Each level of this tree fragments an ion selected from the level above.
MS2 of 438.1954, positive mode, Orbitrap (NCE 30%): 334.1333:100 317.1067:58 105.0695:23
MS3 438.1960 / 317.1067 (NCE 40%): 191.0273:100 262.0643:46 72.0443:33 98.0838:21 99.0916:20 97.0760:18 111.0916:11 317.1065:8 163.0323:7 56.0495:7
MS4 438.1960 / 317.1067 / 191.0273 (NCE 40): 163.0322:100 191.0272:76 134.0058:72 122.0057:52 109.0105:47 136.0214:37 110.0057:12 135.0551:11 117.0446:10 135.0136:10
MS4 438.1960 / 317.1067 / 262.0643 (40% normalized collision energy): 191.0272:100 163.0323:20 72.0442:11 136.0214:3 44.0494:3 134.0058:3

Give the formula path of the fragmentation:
C23H28N5O2S+, minus C8H11N gives C15H17N4O2S+, minus C6H10N2O gives C9H7N2OS+
C23H28N5O2S+, minus C8H11N gives C15H17N4O2S+, minus C3H5N gives C12H12N3O2S+
ADDUCT	[M+H]+
FORMULA	C23H27N5O2S
SMILES	CC(NC(=O)Cn1nc(C(=O)N2CCN(C)CC2)cc1-c1cccs1)c1ccccc1
